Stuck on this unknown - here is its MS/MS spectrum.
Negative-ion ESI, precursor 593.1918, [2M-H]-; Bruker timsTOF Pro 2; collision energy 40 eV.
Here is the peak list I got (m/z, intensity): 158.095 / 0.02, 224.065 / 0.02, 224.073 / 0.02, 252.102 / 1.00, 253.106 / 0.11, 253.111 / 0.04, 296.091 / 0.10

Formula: C17H15NO4
Groups: carboxylic acid, amide, benzene ring, furan
Smiles: O=C(O)c1coc(C(=O)N2CC3(CCC3)c3ccccc32)c1
